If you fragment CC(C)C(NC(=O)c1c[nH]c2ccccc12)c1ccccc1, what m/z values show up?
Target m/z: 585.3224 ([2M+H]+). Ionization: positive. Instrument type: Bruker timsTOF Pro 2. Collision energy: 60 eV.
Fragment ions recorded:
+ ≤ 5 %: [293.1690]
++ 5–30 %: [105.0708 / 118.0643 [C8H8N+] / 144.0447 [C9H6NO+] / 161.0716 [C9H9N2O+]]
+++ > 30 %: [91.0539 [C7H7+] / 133.1014 [C10H13+]]
CCS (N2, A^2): 237.4
